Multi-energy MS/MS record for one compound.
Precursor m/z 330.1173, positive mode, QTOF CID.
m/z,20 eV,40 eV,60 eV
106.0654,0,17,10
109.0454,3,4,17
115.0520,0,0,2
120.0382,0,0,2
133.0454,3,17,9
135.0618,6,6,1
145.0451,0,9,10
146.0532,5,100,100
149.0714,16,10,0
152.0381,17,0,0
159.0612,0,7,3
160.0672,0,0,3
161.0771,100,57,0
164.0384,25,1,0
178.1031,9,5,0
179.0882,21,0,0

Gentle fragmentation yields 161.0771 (C11H10F+) as the main ion, while stronger fragmentation makes 146.0532 (C10H7F+) the main ion.
Precursor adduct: [M+H]+. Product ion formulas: 164.0384 C5H10NO3S+, 161.0771 C11H10F+, 152.0381 C4H10NO3S+, 146.0532 C10H7F+, 133.0454 C9H6F+, 109.0454 C7H6F+. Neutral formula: C15H20FNO4S. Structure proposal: CCS(=O)(=O)CC(=O)NCC1CCOC1c1ccc(F)cc1.
